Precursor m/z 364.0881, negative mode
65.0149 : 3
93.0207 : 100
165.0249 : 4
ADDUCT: [M-H]-
FORMULA: C18H15N5O2S
FRAGMENTS: 165.0249 C6H5N4S-
SMILES: Cc1nc(-c2nnc[nH]2)sc1C(=O)OC(C)c1cnc2ccccc2c1
INSTRUMENT: Bruker timsTOF Pro 2
COLLISION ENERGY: 60 eV
CCS: 196.5
